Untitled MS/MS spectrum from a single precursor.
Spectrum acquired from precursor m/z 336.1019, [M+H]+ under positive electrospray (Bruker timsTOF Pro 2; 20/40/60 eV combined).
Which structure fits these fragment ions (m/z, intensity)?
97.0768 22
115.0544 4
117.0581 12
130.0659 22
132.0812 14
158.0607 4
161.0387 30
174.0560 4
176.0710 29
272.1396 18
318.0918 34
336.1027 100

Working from [M+H]+: M = 336.1019 - 1.0073 = 335.0946 Da.
Within 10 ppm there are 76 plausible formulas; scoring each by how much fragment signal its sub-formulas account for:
C8H23ClN5O3PS -0.5 ppm, 100%
C12H18FN3O5S -1.5 ppm, 96%
C15H17N3O4S +1.9 ppm, 100%
C10H18ClN7O2S +4.5 ppm, 98%
Fragment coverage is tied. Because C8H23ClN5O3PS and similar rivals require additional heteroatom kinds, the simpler C15H17N3O4S is chosen (+1.9 ppm; RDBE 9).
Top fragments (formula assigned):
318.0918 C15H16N3O3S+, loss of water (H2O)
176.0710 C10H10NO2+, loss of C5H8N2O2S
174.0560 C10H8NO2+, loss of C5H10N2O2S
132.0812 C9H10N+, loss of C6H8N2O4S
130.0659 C9H8N+, loss of C6H10N2O4S
117.0581 C8H7N+, loss of C7H11N2O4S
97.0768 C5H9N2+, loss of C10H9NO4S
Pieces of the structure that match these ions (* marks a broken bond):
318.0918 *C(=O)c1cccc2c1CCCN2S(=O)(=O)c1c(C)cnn1C
176.0710 *N1CCCc2c(C(=O)O)cccc21
174.0560 *N1CCCc2c(C(=O)O)cccc21
132.0812 *c1cccc2c1CCCN2*
With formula C15H17N3O4S, the structure that explains the spectrum is Cc1cnn(C)c1S(=O)(=O)N1CCCc2c(C(=O)O)cccc21.
